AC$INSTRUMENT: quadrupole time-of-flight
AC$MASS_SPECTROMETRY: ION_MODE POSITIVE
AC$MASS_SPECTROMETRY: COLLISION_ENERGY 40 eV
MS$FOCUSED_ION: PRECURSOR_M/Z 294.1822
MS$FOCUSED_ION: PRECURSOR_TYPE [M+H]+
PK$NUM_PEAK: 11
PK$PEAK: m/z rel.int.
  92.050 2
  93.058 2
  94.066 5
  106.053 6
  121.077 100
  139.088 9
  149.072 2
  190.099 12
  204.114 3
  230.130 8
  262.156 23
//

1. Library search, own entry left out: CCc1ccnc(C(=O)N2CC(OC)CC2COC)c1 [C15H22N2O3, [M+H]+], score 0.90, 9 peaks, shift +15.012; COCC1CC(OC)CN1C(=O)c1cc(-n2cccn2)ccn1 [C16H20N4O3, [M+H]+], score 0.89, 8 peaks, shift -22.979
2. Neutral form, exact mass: 293.1739
3. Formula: C15H23N3O3
4. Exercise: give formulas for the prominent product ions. 262.156 C14H20N3O2+; 230.130 C13H16N3O+; 190.099 C10H12N3O+; 121.077 C7H9N2+; 106.053 C6H6N2+
5. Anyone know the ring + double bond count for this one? 6
6. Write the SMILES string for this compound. COCC1CC(OC)CN1C(=O)c1cc(N(C)C)ccn1
